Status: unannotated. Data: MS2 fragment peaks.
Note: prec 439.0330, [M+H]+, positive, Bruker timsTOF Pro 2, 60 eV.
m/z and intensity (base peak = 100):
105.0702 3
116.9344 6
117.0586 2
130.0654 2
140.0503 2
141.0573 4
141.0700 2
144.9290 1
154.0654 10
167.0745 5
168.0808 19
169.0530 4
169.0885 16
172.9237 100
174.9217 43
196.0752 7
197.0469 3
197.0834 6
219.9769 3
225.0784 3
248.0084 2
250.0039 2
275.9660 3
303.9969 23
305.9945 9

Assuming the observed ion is [M+H]+, M is 439.0330 - 1.0073 = 438.0257 Da.
Allowing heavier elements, C18H19BrN2O4S fits at +1.9 ppm (RDBE 10).
Breaking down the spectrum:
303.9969 C14H11BrNO2+, loss of C4H9NO2S
196.0752 C13H10NO+, loss of C5H10BrNO3S
172.9237 C5H2BrO2+, loss of C13H18N2O2S
116.9344 C3H2Br+, loss of C15H18N2O4S
105.0702 C8H9+, loss of C10H11BrN2O4S
Fragment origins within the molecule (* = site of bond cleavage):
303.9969 *c1ccc2c(c1)CCCN2C(=O)c1ccc(Br)o1
172.9237 *C(=O)c1ccc(Br)o1
Compound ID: 1-(5-bromofuran-2-carbonyl)-6-(pyrrolidine-1-sulfonyl)-1,2,3,4-tetrahydroquinoline; molecular formula C18H19BrN2O4S; SMILES O=C(c1ccc(Br)o1)N1CCCc2cc(S(=O)(=O)N3CCCC3)ccc21
